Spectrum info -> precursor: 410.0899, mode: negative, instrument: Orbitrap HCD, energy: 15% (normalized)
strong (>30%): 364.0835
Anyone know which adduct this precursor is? [M+HCOO]-. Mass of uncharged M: 365.0909. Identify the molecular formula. C15H18F3NO4S. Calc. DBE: 6. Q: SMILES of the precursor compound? CS(=O)(=O)c1cc(CNC(=O)C2(O)CCCC2)cc(C(F)(F)F)c1.
